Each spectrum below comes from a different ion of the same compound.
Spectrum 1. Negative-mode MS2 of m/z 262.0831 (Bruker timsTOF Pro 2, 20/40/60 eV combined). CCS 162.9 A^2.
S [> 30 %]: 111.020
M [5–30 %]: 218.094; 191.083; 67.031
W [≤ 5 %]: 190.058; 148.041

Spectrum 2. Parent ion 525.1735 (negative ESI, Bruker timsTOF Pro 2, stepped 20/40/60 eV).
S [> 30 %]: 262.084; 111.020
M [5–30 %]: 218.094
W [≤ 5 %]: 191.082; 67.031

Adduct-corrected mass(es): 263.0904 from 262.0831 as [M-H]-; 263.0904 from 525.1735 as [2M-H]-.
Q: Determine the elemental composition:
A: C12H13N3O4
Q: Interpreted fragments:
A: from the [2M-H]- precursor, 262.084 C12H12N3O4-, 218.094 C11H12N3O2-, 111.020 C4H3N2O2-, 67.031 C3H3N2-
Q: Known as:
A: 1-{2-[(4-methylfuran-2-yl)formamido]ethyl}-1H-imidazole-4-carboxylic acid
Q: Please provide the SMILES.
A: c1(C(=O)O)cn(CCNC(=O)c2cc(C)co2)cn1
